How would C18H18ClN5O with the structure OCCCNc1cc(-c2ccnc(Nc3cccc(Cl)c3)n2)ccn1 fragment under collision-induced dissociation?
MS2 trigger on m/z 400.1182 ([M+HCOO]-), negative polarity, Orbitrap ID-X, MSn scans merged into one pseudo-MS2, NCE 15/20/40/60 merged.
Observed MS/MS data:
abundant [>30%] at m/z 354.1111 [C18H17ClN5O-].
less abundant [5-30%] at m/z 44.9977; 296.0696 [C15H11ClN5-].
low abundance [<5%] at m/z 295.0618; 308.0698 [C16H11ClN5-].
